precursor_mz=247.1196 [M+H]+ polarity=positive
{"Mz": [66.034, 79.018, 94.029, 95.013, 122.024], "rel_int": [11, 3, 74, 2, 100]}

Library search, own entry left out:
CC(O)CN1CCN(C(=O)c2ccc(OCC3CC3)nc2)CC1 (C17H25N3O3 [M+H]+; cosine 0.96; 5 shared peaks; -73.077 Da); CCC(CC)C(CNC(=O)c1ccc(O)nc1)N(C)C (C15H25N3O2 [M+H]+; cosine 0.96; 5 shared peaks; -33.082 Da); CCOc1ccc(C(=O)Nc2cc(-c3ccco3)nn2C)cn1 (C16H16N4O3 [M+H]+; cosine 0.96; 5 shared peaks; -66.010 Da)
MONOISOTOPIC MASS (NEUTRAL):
246.1117
Molecular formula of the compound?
C12H14N4O2
Give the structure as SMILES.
O=C(NCCCn1ccnc1)c1ccc(O)nc1
Instrument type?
Bruker timsTOF Pro 2
Collision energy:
60 eV
CCS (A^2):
158.7
